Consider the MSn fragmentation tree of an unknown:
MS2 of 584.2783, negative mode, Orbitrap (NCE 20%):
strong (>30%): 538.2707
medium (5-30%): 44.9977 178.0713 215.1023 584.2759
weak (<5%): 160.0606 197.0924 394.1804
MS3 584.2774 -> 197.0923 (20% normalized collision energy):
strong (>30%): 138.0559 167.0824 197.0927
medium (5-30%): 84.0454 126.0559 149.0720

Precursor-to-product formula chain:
C22H42N5O13- -(C13H29N3O10)-> C9H13N2O3-
ADDUCT: [M+HCOO]-
FORMULA: C21H41N5O11
CLASS: Carbohydrates and carbohydrate conjugates
NP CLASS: Carbohydrates / Polyols
SMILES: C(O)C1OC(OC2OC3CC(N)C(OC4C(N)CC(N)C(O)C4O)OC3C(O)C2NC)C(O)C(O)C1N
NAME: apramycin
